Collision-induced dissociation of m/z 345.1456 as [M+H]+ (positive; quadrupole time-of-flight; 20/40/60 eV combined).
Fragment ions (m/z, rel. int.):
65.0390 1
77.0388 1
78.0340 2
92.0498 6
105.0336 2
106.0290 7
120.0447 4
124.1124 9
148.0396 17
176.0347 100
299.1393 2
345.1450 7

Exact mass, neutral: 344.1372. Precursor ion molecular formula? C18H21N2O5+. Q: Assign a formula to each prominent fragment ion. 176.0347 C9H6NO3+, 148.0396 C8H6NO2+, 124.1124 C8H14N+, 106.0290 C6H4NO+, 92.0498 C6H6N+. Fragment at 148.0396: C8H6NO2+. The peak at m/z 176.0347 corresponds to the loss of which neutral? C9H15NO2. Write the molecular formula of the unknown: C18H20N2O5. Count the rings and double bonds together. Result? 10. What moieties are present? carboxylic acid, amide, lactam, benzene ring, pyrrolidine. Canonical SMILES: O1CC(=O)Nc2ccc(C(=O)N3C(C(=O)O)CC4CCCCC43)cc21. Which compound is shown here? 1-(3-oxo-3,4-dihydro-2H-1,4-benzoxazine-7-carbonyl)-octahydro-1H-indole-2-carboxylic acid.
